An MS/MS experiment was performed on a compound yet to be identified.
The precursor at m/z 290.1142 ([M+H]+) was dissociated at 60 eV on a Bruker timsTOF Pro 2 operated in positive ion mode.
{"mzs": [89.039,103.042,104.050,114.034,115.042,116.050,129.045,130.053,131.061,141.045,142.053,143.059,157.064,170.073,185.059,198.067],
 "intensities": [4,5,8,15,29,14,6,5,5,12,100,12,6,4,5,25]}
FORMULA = C14H15N3O4
GROUPS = carboxylic acid, amide, benzene ring, pyrazole
SMILES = CCOCC(=O)Nc1cccc(-n2ccc(C(=O)O)n2)c1
NAME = 1-[3-(2-ethoxyacetamido)phenyl]-1H-pyrazole-3-carboxylic acid
